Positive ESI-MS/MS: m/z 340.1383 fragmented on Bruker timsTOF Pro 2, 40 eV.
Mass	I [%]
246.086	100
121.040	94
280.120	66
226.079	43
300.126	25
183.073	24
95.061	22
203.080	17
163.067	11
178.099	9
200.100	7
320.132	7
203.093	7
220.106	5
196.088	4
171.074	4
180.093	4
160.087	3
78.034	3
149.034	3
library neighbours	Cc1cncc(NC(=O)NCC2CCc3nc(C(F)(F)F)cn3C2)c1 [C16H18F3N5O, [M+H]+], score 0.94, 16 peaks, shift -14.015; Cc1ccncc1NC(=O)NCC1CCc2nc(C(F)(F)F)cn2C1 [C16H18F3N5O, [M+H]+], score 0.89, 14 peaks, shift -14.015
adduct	[M+H]+
candidate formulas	C7H18ClF4N9 (+0.1 ppm), C15H16F3N5O (+1.0 ppm), C12H26ClN5S2 (-2.3 ppm), C9H21ClF3N5O3 (+7.4 ppm), C11H22ClF4N3O2 (-7.8 ppm); 51 CHNOPSFCl formulas within 10 ppm
formula	C15H16F3N5O
smiles	O=C(NCC1CCc2nc(C(F)(F)F)cn2C1)Nc1cccnc1
